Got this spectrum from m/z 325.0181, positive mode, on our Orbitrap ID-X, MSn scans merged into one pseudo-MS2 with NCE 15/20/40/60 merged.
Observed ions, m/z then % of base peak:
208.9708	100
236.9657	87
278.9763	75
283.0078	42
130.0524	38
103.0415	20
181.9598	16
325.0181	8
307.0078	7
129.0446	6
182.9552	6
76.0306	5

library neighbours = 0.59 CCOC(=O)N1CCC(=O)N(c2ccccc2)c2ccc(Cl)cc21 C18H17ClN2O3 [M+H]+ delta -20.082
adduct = [M+H]+
formula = C13H13BrN2O3
smiles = CCOC(=O)c1[nH]c2ccc(Br)cc2c1NC(C)=O
